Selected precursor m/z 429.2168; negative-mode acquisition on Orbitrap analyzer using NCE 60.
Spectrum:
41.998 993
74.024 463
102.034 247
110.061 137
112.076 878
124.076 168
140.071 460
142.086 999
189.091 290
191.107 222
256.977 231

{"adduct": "[M-H]-", "neutral_mass": "430.2256", "fragments": "189.091 C12H13O2-, 142.086 C7H12NO2-, 140.071 C7H10NO2-, 112.076 C6H10NO-, 41.998 CNO-", "diagnostic_ions": "41.998 = cyanate", "formula": "C27H30N2O3", "smiles": "C1CC(C(O)(CNC(=O)NC(c2ccccc2)c2ccccc2)c2ccccc2)CCO1"}
